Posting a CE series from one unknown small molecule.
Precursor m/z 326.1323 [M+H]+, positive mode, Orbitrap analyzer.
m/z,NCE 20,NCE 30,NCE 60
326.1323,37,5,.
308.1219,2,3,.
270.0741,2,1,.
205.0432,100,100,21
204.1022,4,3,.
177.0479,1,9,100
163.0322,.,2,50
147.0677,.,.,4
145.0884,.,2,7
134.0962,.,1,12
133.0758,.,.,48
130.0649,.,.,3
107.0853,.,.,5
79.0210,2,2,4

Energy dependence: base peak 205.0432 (C10H9N2OS+) at low CE -> 177.0479 (C9H9N2S+) at high CE.
What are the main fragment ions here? 205.0432 C10H9N2OS+; 177.0479 C9H9N2S+; 163.0322 C8H7N2S+; 134.0962 C9H12N+; 133.0758 C8H9N2+
Chemical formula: C18H19N3OS
Elucidated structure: C(=O)(CSc1nc2ccc(C)cc2[nH]1)Nc1ccc(C)c(C)c1
Exam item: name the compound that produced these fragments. N-(3,4-dimethylphenyl)-2-[(5-methyl-1H-benzimidazol-2-yl)sulfanyl]acetamide
